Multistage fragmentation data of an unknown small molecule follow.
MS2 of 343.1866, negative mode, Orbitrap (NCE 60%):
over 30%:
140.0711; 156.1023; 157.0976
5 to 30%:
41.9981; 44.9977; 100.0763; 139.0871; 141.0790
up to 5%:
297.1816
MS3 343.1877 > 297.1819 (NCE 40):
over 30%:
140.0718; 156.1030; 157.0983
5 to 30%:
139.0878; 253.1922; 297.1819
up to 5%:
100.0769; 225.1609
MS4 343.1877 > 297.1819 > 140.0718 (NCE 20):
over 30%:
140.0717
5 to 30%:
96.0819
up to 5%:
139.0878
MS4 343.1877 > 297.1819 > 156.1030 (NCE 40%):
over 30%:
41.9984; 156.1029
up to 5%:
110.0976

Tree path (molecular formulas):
C16H27N2O6- -(CH2O2)-> C15H25N2O4- -(C8H15NO2)-> C7H10NO2-
C16H27N2O6- -(CH2O2)-> C15H25N2O4- -(C7H11NO2)-> C8H14NO2-
adduct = [M+HCOO]-
formula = C15H26N2O4
smiles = CC(C)(C)C(=O)NCC(=O)N1CCC(CCC(=O)O)CC1
